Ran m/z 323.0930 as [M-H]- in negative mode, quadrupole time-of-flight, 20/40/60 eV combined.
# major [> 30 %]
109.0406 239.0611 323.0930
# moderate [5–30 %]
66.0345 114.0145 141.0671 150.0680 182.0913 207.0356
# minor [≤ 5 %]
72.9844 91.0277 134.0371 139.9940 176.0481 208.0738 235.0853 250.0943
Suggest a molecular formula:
C12H16N6O3S
Molecular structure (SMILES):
COC1CC(c2nc(C)no2)N(C(=O)Nc2nnc(C)s2)C1
